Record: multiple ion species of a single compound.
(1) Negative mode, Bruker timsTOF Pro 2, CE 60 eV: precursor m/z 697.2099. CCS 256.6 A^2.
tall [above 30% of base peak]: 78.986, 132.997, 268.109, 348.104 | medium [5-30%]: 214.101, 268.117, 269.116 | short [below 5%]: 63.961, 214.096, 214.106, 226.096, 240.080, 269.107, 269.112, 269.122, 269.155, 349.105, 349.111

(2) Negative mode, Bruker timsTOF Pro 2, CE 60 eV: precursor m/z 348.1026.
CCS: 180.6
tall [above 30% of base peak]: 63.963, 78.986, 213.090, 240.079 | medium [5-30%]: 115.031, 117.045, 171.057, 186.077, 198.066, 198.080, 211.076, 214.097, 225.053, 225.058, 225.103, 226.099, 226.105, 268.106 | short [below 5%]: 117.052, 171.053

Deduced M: 349.1086 from 697.2099 as [2M-H]-; 349.1099 from 348.1026 as [M-H]-.
formula	C16H19N3O4S
fragments	from the [2M-H]- precursor, 268.109 C15H14N3O2-; 132.997 C4H5O3S-; 78.986 CH3O2S-; 63.961 O2S-
smiles	CCc1cc(=O)[nH]c(-c2cccc(NC(=O)CCS(C)(=O)=O)c2)n1
